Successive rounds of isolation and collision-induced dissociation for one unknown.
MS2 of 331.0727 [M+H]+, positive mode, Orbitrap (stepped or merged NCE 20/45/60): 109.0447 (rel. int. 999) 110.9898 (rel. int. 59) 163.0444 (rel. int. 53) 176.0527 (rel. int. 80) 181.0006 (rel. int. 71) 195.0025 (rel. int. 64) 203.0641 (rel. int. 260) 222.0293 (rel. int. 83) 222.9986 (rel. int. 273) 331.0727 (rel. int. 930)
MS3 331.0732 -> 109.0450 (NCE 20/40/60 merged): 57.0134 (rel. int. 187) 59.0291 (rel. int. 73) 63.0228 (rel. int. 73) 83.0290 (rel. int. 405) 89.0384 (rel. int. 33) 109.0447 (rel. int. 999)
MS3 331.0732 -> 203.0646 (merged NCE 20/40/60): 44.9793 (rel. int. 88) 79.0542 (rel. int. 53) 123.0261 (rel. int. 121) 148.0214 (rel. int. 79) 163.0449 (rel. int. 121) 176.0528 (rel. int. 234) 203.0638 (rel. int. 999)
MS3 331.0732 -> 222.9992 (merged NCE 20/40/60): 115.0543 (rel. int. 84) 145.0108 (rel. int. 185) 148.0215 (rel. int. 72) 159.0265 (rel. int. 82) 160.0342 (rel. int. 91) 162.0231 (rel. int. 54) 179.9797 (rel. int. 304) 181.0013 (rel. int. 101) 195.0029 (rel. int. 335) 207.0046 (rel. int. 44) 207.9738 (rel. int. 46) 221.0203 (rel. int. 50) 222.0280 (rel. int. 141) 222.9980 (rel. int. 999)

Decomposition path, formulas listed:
C17H16FN2S2+ -(C10H10N2S2)-> C7H6F+
formula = C17H15FN2S2
smiles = c1(SCc2ccc(F)cc2)nc(C)nc2sc3c(c12)CCC3
name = 4-[(4-fluorobenzyl)sulfanyl]-2-methyl-6,7-dihydro-5H-cyclopenta[4,5]thieno[2,3-d]pyrimidine
